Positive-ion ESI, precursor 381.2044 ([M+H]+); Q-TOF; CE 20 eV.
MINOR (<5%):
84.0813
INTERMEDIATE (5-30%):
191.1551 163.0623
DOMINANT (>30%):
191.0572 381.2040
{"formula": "C20H24N6O2", "smiles": "c1ccc(NC2CCN(C(=O)Cn3cnc4c(cnn4C)c3=O)CC2)cc1C", "name": "1-methyl-5-(2-{4-[(3-methylphenyl)amino]piperidin-1-yl}-2-oxoethyl)-1H,4H,5H-pyrazolo[3,4-d]pyrimidin-4-one"}
